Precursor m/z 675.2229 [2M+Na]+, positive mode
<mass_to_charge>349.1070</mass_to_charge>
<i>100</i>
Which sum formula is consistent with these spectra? C17H15FN4O2
Elemental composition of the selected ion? C34H30F2N8NaO4+
Instrument: Bruker timsTOF Pro 2
Collision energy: 40 eV
CCS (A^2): 247.0
